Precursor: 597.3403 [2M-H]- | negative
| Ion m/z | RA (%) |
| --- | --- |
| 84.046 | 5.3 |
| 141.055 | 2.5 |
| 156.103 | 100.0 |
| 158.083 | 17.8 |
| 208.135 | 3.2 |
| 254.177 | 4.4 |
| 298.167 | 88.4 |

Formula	C15H25NO5
Fragments	298.167 C15H24NO5-; 254.177 C14H24NO3-; 158.083 C7H12NO3-; 156.103 C8H14NO2-; 84.046 C4H6NO-
Groups	carboxylic acid, amide
Smiles	CC(C)C1OCCC1C(=O)NC1(CC(=O)O)CCOCC1
Instrument	Bruker timsTOF Pro 2
Collision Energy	60 eV
Ccs	240.2
